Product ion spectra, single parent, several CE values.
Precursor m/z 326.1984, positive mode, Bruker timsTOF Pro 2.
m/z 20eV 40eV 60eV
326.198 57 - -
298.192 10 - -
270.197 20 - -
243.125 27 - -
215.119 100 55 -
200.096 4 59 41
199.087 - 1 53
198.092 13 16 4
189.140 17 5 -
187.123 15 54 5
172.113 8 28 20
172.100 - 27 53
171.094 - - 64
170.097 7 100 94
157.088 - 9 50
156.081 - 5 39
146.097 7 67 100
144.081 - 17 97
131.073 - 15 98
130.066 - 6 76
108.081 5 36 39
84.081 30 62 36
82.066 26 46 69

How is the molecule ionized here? [M+H]+. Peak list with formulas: 243.125 C13H15N4O+, 144.081 C10H10N+, 131.073 C9H9N+, 130.066 C9H8N+, 84.081 C5H10N+, 82.066 C5H8N+. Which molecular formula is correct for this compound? C18H23N5O. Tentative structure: Cc1cccc2c1CCN2C(=O)c1nnn(C2CCNCC2)c1C.
